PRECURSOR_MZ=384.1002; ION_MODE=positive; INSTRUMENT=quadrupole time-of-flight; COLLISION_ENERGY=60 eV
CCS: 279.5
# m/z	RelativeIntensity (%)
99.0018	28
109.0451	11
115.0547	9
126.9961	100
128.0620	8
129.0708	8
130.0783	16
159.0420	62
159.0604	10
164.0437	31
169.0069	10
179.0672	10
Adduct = [M+H]+
Candidate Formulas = C13H18N7O3PS (-0.1 ppm), C17H16F3N3O2S (+3.6 ppm), C10H18ClN7O7 (-7.0 ppm), C14H23ClNO7P (+7.5 ppm); 155 CHNOPSFCl formulas within 10 ppm
Formula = C17H16F3N3O2S
Fragments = 179.0672 C11H9F2+, 169.0069 C6H5N2O2S+, 159.0604 C11H8F+, 159.0420 C8H6F3+, 126.9961 C4H3N2OS+, 115.0547 C9H7+, 109.0451 C7H6F+
Rdbe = 10
Groups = amide, benzene ring, thiazole, trifluoromethyl
Smiles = CC(=O)Nc1nc(C(=O)NC2CC(c3ccc(C(F)(F)F)cc3)C2)cs1
Name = 2-acetamido-N-[(1r,3r)-3-[4-(trifluoromethyl)phenyl]cyclobutyl]-1,3-thiazole-4-carboxamide
